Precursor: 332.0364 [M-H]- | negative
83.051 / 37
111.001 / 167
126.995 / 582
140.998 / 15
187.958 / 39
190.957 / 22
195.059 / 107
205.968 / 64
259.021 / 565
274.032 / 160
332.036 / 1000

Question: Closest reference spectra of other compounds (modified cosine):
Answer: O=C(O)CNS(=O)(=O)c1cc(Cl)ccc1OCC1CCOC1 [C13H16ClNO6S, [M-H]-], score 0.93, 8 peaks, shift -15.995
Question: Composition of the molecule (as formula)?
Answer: C13H16ClNO5S
Question: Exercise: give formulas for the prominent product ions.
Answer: 274.032 C11H13ClNO3S-; 259.021 C11H12ClO3S-; 195.059 C11H12ClO-; 126.995 C6H4ClO-; 111.001 C6H4Cl-
Question: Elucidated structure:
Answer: O=C(O)CNS(=O)(=O)c1cc(Cl)ccc1OCC1CCC1
Question: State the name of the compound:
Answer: 2-[5-chloro-2-(cyclobutylmethoxy)benzenesulfonamido]acetic acid
Question: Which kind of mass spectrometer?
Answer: Bruker timsTOF Pro 2
Question: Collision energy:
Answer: 20/40/60 eV combined
Question: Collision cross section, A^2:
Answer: 172.8
